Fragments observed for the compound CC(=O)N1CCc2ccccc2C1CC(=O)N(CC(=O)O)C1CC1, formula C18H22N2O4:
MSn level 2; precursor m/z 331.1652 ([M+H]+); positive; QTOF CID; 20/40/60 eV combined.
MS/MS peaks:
- +++, 30-100%: 132.081 [C9H10N+],174.092 [C11H12NO+]
- ++, 5-30%: 216.102 [C13H14NO2+]
- +, 0-5%: 105.071 [C8H9+],117.058 [C8H7N+]
Ion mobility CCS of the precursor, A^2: 175.6
